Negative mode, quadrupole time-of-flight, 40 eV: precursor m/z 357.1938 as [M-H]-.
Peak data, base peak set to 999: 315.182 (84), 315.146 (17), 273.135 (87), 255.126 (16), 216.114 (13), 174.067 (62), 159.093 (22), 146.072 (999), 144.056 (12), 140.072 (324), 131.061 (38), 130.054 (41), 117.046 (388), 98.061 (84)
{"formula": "C19H26N4O3", "name": "1-acetyl-3-hydroxy-N-{[1-(propan-2-yl)-1H-1,3-benzodiazol-2-yl]methyl}piperidine-3-carboxamide", "smiles": "CC(=O)N1CCCC(O)(C(=O)NCc2nc3ccccc3n2C(C)C)C1"}
